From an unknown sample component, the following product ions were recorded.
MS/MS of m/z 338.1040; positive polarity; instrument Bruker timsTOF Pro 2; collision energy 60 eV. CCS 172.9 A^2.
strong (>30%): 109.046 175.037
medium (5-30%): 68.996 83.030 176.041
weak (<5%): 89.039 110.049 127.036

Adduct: [M+H]+
Formula: C14H18F3NO3S
Smiles: CCN(Cc1ccc(OC(F)(F)F)cc1)C1CCS(=O)(=O)C1
